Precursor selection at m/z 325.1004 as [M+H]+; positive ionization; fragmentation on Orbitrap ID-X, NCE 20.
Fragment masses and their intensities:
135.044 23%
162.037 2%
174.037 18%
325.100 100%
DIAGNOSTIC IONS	135.044 = methylenedioxybenzyl or methoxybenzoyl
FORMULA	C18H16N2O2S
GROUPS	amide; methoxy; benzene ring; pyridine; thiophene
SMILES	O(C)c1ccccc1C(=O)NCc1cccnc1-c1cccs1
